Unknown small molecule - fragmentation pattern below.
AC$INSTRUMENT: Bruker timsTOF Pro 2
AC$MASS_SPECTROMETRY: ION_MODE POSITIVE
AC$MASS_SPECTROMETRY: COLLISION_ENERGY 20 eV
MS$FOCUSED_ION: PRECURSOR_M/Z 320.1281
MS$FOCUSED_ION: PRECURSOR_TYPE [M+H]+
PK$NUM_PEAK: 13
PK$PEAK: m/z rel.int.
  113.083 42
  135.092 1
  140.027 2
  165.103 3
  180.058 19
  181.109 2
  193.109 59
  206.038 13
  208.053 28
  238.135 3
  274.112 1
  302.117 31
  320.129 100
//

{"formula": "C15H18ClN5O", "groups": "amide, aniline nitrogen, benzene ring, pyrrolidine, aryl chloride", "smiles": "Cc1c(NC(=O)C2CCN(c3ccccc3Cl)C2)nnn1C"}
